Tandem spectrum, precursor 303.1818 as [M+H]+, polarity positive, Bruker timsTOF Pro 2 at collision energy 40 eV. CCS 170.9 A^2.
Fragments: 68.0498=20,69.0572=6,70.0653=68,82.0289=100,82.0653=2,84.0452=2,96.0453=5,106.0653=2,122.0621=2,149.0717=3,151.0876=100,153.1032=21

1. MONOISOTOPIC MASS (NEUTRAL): 302.1743
2. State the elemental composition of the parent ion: C16H23N4O2+
3. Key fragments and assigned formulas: 153.1032 C8H13N2O+; 151.0876 C8H11N2O+; 82.0289 C4H4NO+; 70.0653 C4H8N+; 68.0498 C4H6N+
4. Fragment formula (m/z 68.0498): C4H6N+
5. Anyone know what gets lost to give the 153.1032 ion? C8H10N2O
6. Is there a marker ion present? 70.0653 = pyrrolinium (proline/pyrrolidine immonium)
7. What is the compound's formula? C16H22N4O2
8. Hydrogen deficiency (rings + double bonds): 8
9. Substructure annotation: tertiary amine, pyridine, pyrrolidine
10. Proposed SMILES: CN(C)Cc1cc(OC2CCN(Cc3cocn3)C2)ccn1
